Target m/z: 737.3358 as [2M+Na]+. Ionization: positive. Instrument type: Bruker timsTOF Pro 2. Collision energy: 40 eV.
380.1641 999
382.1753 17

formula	C21H24FNO3
